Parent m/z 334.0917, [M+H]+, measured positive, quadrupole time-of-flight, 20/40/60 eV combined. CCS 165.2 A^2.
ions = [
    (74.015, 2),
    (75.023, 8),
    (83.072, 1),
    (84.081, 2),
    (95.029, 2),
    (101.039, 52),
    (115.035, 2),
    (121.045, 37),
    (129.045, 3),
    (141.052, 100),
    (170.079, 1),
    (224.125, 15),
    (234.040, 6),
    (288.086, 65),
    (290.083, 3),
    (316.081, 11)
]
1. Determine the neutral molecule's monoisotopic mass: 333.0846
2. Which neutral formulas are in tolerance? C14H17F2NO4S (-0.6 ppm), C16H15NO7 (-1.3 ppm), C9H21ClN3O6P (-3.7 ppm), C8H21FN5O2PS2 (-4.2 ppm), C9H20NO10P (+5.8 ppm); 73 CHNOPSFCl formulas within 10 ppm
3. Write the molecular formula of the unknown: C14H17F2NO4S
4. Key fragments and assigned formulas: 316.081 C14H16F2NO3S+, 288.086 C13H16F2NO2S+, 234.040 C9H10F2NO2S+, 141.052 C8H7F2+, 121.045 C8H6F+, 101.039 C8H5+, 75.023 C6H3+
5. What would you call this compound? 1-[2-(2,6-difluorophenyl)ethanesulfonyl]piperidine-3-carboxylic acid
6. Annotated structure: O=C(O)C1CCCN(S(=O)(=O)CCc2c(F)cccc2F)C1
